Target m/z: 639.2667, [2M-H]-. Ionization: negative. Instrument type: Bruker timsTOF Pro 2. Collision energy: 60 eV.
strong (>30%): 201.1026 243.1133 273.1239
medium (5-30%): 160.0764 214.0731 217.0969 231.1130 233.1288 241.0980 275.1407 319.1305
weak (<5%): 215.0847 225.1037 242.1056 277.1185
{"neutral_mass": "320.1372", "formula": "C16H20N2O5", "fragments": "319.1305 C16H19N2O5-; 273.1239 C15H17N2O3-; 243.1133 C14H15N2O2-; 241.0980 C14H13N2O2-; 233.1288 C13H17N2O2-; 231.1130 C13H15N2O2-; 201.1026 C12H13N2O-; 160.0764 C10H10NO-", "smiles": "COCCN(CC(=O)O)C(=O)c1ccc2c(c1)CCN2C(C)=O"}
